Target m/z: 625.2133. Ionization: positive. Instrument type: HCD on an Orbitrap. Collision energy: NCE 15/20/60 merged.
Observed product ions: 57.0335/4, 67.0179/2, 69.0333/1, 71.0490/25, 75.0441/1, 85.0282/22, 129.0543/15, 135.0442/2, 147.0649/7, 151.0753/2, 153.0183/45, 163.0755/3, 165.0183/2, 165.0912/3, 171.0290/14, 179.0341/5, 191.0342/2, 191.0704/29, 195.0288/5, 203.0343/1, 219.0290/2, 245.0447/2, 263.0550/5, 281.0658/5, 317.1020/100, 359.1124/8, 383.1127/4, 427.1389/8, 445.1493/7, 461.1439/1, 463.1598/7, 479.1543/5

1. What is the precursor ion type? [M+H]+
2. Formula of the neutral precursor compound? C29H36O15
3. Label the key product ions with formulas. 427.1389 C23H23O8+, 317.1020 C17H17O6+, 191.0704 C11H11O3+, 171.0290 C7H7O5+, 153.0183 C7H5O4+, 129.0543 C6H9O3+, 85.0282 C4H5O2+, 71.0490 C4H7O+
4. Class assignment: Phenylpropanoids and polyketides / Flavonoids
5. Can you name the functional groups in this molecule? ketone, phenol, alcohol, methoxy, glycoside, benzene ring
6. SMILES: COc1ccc(C2CC(=O)c3c(O)cc(OC4OC(COC5OC(C)C(O)C(O)C5O)C(O)C(O)C4O)cc3O2)cc1OC
7. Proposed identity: Methyl hesperidin
